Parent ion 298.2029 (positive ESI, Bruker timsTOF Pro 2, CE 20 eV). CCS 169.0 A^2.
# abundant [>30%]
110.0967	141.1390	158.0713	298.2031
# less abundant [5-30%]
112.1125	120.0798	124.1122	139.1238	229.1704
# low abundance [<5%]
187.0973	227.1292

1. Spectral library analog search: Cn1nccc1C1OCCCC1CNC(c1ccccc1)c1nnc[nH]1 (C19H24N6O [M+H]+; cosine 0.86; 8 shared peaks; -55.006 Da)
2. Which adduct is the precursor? [M+H]+
3. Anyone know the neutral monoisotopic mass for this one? 297.1953
4. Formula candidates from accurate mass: C17H23N5 (+0.9 ppm), C14H24FN5O (-2.9 ppm), C11H28ClN5O2 (+8.3 ppm); 12 CHNOPSFCl formulas within 10 ppm
5. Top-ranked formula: C17H23N5
6. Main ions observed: 158.0713 C9H8N3+, 141.1390 C8H17N2+, 110.0967 C7H12N+
7. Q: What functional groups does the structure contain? secondary amine, tertiary amine, benzene ring, pyrrolidine
8. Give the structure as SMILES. c1ccc(C(NCC2CCN(C3CC3)C2)c2nnc[nH]2)cc1
9. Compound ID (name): [(1-cyclopropylpyrrolidin-3-yl)methyl][phenyl(4H-1,2,4-triazol-3-yl)methyl]amine
